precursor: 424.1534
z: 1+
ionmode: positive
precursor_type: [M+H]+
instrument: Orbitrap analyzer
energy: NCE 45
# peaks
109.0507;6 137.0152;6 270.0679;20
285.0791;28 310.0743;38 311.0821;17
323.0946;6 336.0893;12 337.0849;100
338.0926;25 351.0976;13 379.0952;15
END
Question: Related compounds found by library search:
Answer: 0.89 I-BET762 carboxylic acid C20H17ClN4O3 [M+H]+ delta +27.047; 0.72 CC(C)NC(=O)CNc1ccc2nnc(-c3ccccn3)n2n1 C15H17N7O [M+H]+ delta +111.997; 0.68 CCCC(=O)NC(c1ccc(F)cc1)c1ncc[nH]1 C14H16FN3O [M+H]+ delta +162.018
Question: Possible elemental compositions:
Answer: C22H22ClN5O2 (-0.2 ppm), C14H28F2NO9P (-2.0 ppm), C13H28Cl2FN5O5 (+2.3 ppm), C20H26FN3O2S2 (+2.5 ppm); 90 CHNOPSFCl formulas within 5 ppm
Question: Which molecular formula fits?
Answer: C22H22ClN5O2
Question: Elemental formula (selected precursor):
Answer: C22H23ClN5O2+
Question: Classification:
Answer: Benzodiazepines / 1,4-benzodiazepines
Question: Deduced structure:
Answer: CCNC(=O)CC1N=C(c2ccc(Cl)cc2)c2cc(OC)ccc2-n2c(C)nnc21
